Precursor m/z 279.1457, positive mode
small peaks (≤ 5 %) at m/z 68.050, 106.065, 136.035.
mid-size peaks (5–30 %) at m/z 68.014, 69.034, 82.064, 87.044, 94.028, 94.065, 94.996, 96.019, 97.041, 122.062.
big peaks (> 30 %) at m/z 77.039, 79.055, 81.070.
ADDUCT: [M+H]+
FORMULA: C13H18N4O3
FRAGMENTS: 81.070 C6H9+, 79.055 C6H7+, 77.039 C6H5+
SMILES: CC1(NC(=O)c2cn(C3COCC3O)nn2)CC=CC1
INSTRUMENT: Bruker timsTOF Pro 2
COLLISION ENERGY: 60 eV
CCS: 167.7
